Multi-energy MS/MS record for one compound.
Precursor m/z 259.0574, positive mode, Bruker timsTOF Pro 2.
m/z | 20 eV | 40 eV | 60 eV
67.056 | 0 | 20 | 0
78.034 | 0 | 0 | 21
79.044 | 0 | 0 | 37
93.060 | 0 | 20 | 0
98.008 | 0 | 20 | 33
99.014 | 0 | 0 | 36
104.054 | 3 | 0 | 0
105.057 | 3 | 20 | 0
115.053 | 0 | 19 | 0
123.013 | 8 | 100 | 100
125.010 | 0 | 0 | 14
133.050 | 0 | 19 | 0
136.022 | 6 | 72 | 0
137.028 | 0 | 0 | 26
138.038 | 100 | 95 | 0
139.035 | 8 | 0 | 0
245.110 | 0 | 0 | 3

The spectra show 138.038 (C7H8NS+) as the strongest signal at low energy, with 123.013 (C6H5NS+) taking its place at high energy.
Adduct	[M+H-CH3OH]+
Fragments	138.038 C7H8NS+, 137.028 C7H7NS+, 136.022 C7H6NS+, 123.013 C6H5NS+, 99.014 C4H5NS+
Formula	C11H18N2O3S2
Smiles	COC(C)CS(=O)(=O)NC(c1nccs1)C1CC1
Name	N-[cyclopropyl(1,3-thiazol-2-yl)methyl]-2-methoxypropane-1-sulfonamide
